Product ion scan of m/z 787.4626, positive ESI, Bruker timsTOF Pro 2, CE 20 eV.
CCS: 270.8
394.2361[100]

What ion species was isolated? [2M+H]+
Which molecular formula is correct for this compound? C21H27N7O
Elemental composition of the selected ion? C42H55N14O2+
Identify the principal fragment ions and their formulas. 394.2361 C21H28N7O+
